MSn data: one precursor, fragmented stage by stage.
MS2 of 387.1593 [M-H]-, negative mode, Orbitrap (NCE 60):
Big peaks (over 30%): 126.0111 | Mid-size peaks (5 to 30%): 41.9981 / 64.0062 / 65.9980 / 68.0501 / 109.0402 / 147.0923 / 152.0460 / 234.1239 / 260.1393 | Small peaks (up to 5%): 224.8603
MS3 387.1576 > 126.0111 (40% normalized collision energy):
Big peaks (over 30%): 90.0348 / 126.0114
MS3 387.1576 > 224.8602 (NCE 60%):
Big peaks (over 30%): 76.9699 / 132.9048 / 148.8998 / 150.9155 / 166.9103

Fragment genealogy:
C20H24ClN4O2- -(C14H19N3O2)-> C6H5ClN-
Candidate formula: C20H25ClN4O2. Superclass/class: Diazinanes / Piperazines. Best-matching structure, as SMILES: O=c1cc(N2CCN(c3cccc(Cl)c3)CC2)[nH]c(=O)n1C1CCCCC1.
